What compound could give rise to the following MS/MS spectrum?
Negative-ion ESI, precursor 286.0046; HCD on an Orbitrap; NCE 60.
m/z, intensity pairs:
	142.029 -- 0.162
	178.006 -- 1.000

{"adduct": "[M+Cl]-", "precursor_ion": "C12H10Cl2NO3-", "formula": "C12H10ClNO3", "rdbe": "8", "smiles": "CCOC(=O)c1[nH]c2ccc(Cl)cc2c1C=O"}
